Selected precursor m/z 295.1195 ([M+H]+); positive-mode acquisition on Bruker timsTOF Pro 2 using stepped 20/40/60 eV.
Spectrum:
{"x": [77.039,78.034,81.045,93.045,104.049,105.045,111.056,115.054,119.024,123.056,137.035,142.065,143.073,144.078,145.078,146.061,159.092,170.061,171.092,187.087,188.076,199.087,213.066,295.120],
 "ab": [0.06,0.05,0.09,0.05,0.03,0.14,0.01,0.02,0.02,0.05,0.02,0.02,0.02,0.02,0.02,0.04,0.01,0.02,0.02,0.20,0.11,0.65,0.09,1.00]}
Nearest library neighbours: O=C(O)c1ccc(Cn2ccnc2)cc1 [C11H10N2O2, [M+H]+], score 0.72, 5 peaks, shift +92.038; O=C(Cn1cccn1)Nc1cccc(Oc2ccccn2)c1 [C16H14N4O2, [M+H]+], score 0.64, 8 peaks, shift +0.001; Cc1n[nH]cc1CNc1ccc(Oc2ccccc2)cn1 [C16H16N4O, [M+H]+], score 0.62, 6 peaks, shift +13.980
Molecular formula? C16H14N4O2
What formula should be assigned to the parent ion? C16H15N4O2+
Q: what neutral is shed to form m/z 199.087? C4H4N2O
Which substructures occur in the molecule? amide, benzene ring, pyridine, pyrazole
Which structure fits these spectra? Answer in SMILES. O=C(Cn1cccn1)Nc1ccnc(Oc2ccccc2)c1
